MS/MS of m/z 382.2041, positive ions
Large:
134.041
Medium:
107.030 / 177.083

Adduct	[M+H]+
Formula	C21H24FN5O
Fragments	177.083 C10H10FN2+; 134.041 C8H5FN+; 107.030 C7H4F+
Smiles	c1(F)ccc(C#N)cc1CN1CCCC(N(Cc2cncnc2)C(C)=O)CC1
Instrument	Bruker timsTOF Pro 2
Collision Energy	60 eV
Ccs	192.6
